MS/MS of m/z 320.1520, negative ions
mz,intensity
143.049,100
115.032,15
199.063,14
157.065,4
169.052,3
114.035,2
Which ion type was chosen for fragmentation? [M-H]-. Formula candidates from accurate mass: C18H19N5O (+1.0 ppm), C13H19F4N5 (+5.0 ppm), C10H23F4N5S (-5.5 ppm); 28 CHNOPSFCl formulas within 10 ppm. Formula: C18H19N5O. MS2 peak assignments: 199.063 C10H7N4O-; 157.065 C11H9O-; 143.049 C10H7O-; 115.032 C7H3N2-. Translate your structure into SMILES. Cn1cccc1C1CCCN1C(=O)c1ccc(-c2ncn[nH]2)cc1. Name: 5-{4-[2-(1-methyl-1H-pyrrol-2-yl)pyrrolidine-1-carbonyl]phenyl}-1H-1,2,4-triazole. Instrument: Bruker timsTOF Pro 2. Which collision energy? 60 eV. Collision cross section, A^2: 182.8.
